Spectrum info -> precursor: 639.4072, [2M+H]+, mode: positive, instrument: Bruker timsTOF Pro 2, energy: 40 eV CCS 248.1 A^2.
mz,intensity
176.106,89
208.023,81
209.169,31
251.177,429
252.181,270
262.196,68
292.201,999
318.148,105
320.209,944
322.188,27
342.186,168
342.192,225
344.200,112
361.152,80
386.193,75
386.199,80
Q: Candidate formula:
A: C16H25N5O2
Q: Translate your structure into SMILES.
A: CC1CCCN(C(=O)C2CCN(C(=O)Cn3ccnn3)CC2)C1
